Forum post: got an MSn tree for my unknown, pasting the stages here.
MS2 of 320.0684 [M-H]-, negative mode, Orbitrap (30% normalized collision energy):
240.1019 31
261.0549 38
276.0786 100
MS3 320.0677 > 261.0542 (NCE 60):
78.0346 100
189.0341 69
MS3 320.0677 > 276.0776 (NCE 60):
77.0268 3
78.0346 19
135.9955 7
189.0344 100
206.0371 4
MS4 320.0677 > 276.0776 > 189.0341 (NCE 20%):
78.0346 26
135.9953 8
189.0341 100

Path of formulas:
C16H15ClNO4- -(C2H3O2)-> C14H12ClNO2-
C16H15ClNO4- -(CO2)-> C15H15ClNO2-
{"formula": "C16H16ClNO4", "smiles": "CCOC(=O)c1cc(-c2cc(Cl)ccc2C(=O)O)n(C)c1C", "name": "4-Chloro-2-(4-(ethoxycarbonyl)-1,5-dimethyl-1H-pyrrol-2-yl)benzoic acid"}
